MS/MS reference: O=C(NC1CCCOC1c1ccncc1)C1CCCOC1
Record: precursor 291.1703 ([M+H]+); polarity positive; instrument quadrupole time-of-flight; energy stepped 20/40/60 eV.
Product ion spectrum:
Large (30-100%):
162.0922; 134.0609
Medium (5-30%):
106.0657; 291.1713
Small (0-5%):
80.0504
